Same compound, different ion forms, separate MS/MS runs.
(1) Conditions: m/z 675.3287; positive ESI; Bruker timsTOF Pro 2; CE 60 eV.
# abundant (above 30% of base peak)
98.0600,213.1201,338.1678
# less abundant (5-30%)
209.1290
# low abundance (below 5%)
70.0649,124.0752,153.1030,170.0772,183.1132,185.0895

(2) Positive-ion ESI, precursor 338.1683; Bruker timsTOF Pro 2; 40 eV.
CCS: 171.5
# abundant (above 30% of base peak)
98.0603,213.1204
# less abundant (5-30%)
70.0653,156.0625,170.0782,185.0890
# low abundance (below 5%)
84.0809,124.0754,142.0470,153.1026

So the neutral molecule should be 337.1607 from 675.3287 as [2M+H]+; 337.1610 from 338.1683 as [M+H]+.
Give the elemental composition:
C17H21F2N3O2
Write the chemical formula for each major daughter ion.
from the [M+H]+ precursor, 213.1204 C11H15F2N2+, 185.0890 C9H11F2N2+, 170.0782 C9H10F2N+, 156.0625 C8H8F2N+, 98.0603 C5H8NO+
In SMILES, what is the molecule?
O=C1CCCC(C(=O)N2CCCN(c3cccc(F)c3F)CC2)N1
